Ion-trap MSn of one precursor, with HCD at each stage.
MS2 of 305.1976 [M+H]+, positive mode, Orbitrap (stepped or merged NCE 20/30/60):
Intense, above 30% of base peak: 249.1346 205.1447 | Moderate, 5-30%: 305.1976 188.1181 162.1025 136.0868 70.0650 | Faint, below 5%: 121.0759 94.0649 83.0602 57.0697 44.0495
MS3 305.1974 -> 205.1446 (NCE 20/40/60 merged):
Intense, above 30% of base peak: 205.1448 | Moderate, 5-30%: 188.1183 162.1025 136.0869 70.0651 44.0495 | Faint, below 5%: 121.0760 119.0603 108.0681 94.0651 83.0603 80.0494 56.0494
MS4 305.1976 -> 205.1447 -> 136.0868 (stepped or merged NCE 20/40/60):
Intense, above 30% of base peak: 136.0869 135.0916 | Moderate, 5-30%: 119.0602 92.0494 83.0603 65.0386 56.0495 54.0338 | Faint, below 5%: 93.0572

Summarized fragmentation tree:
C16H25N4O2+ -(C5H8O2)-> C11H17N4+ -(C4H7N)-> C7H10N3+
Molecular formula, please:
C16H24N4O2
Please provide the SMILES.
CC(C)(C)OC(=O)N1CCN(c2ccc(C3CC3)nn2)CC1
Identified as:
Tert-butyl 4-(6-cyclopropylpyridazin-3-yl)piperazine-1-carboxylate
